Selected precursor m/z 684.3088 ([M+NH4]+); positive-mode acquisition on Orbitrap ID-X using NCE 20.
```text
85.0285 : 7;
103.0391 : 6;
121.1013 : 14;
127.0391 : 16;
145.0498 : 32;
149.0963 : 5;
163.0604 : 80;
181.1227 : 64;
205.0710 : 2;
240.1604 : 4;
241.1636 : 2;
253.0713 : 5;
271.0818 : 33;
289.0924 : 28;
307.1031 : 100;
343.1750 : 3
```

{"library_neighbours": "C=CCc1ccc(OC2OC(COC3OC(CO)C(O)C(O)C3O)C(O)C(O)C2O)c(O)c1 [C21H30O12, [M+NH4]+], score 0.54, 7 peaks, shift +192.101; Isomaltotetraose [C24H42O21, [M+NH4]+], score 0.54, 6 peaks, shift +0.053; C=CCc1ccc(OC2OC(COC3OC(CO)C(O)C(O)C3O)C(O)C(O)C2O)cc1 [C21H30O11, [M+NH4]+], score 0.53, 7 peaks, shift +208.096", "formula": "C29H46O17", "fragments": "307.1031 C12H19O9+; 289.0924 C12H17O8+; 271.0818 C12H15O7+; 181.1227 C11H17O2+; 163.0604 C6H11O5+; 145.0498 C6H9O4+; 127.0391 C6H7O3+; 121.1013 C9H13+", "smiles": "C=CC(C)(CCC=C(C)C(=O)OC)OC1OC(COC(=O)CC(C)(O)CC(=O)O)C(OC2OC(CO)C(O)C(O)C2O)C(O)C1O"}
